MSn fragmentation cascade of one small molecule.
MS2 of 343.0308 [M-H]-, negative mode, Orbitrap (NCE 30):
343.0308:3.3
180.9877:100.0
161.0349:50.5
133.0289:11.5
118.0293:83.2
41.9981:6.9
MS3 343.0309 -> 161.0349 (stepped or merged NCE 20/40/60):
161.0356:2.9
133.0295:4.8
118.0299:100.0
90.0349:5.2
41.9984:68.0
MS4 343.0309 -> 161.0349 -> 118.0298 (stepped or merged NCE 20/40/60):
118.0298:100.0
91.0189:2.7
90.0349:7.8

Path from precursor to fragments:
C17H12ClN2O2S- -(C9H7ClS)-> C8H5N2O2- -(CHNO)-> C7H4NO-
What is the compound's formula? C17H13ClN2O2S. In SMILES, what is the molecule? c12cc(C)ccc1c(Cl)c(C(=O)NN=Cc1cccc(O)c1)s2.
